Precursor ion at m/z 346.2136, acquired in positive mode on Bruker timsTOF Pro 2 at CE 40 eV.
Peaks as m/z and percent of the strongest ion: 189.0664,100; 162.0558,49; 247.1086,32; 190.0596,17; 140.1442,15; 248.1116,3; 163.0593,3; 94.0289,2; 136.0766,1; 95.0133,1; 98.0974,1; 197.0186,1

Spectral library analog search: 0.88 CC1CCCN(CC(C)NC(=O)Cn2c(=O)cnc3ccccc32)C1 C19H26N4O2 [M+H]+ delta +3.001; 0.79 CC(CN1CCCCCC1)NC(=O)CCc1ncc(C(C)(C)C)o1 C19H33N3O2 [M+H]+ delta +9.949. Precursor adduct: [M+H]+. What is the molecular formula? C19H27N3O3. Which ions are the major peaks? 247.1086 C13H15N2O3+; 189.0664 C10H9N2O2+; 162.0558 C9H8NO2+; 140.1442 C9H18N+. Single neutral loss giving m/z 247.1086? C6H13N. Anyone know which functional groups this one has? amide, tertiary amine, piperidine, furan. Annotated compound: 2-[2-(furan-2-yl)-5-methyl-1,3-oxazol-4-yl]-N-[1-(4-methylpiperidin-1-yl)propan-2-yl]acetamide. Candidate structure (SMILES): Cc1oc(-c2ccco2)nc1CC(=O)NC(C)CN1CCC(C)CC1.
